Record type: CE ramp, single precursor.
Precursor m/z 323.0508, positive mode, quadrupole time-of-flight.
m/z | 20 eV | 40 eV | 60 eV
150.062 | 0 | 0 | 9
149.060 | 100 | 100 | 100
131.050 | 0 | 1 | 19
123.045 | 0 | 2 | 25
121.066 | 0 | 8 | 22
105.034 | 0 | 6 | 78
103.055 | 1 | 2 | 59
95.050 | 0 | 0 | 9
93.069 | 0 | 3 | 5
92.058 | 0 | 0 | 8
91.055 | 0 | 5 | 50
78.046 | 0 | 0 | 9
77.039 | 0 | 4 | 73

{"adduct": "[M+H]+", "fragments": "149.060 C9H9O2+; 131.050 C9H7O+; 123.045 C7H7O2+; 121.066 C8H9O+; 105.034 C7H5O+; 103.055 C8H7+; 91.055 C7H7+; 77.039 C6H5+", "formula": "C16H15ClO3S", "smiles": "O=S(Cc1ccccc1Cl)Cc1cccc2c1OCCO2"}
